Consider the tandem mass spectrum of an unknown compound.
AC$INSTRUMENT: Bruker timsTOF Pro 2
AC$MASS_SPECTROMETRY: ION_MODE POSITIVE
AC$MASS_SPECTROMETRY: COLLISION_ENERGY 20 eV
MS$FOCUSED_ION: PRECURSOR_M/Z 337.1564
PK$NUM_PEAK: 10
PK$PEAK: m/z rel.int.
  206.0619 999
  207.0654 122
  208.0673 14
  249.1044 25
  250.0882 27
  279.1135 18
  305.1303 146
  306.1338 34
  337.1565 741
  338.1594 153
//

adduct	[M+H]+
neutral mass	336.1485
precursor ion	C17H22FN2O4+
fragments	305.1303 C16H18FN2O3+; 206.0619 C11H9FNO2+
neutral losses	CH4O (methanol) to 305.1303
formula	C17H21FN2O4
rdbe	8
groups	amide, lactam, methoxy, benzene ring, morpholine, aryl fluoride
name	1-{4-fluoro-3-[2-(methoxymethyl)morpholine-4-carbonyl]phenyl}pyrrolidin-2-one
smiles	COCC1CN(C(=O)c2cc(N3CCCC3=O)ccc2F)CCO1
